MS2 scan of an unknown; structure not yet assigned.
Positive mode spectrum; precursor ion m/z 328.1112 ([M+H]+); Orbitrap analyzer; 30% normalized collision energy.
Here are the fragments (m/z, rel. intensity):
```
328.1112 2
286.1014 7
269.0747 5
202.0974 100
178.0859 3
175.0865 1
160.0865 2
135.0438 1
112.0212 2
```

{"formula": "C17H17N3O2S", "smiles": "N(C(C)=O)c1ccc(C2=NN(C(C)=O)C(c3cccs3)C2)cc1"}
